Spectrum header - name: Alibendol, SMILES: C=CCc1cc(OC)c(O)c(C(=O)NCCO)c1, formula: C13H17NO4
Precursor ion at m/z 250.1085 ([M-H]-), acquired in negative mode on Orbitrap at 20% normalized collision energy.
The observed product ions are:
217.0740  0.02 C12H11NO3- | 218.0816  0.09 C12H12NO3- | 235.0841  0.82 C12H13NO4- | 250.1074  1.00 C13H16NO4-
